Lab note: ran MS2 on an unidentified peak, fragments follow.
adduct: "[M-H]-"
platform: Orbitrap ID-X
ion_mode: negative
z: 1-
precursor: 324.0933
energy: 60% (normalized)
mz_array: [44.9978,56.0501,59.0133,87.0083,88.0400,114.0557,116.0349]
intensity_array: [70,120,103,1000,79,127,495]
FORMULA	C11H19NO10
NP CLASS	Carbohydrates > Aminosugars and aminoglycosides > Aminosugars
GROUPS	carboxylic acid, amide, alcohol
NAME	3,5-Dideoxy-5-((Hydroxyacetyl)amino)-D-glycero-D-galacto-2-nonulosonic Acid
SMILES	O=C(CO)NC1C(O)CC(O)(C(=O)O)OC1C(O)C(O)CO
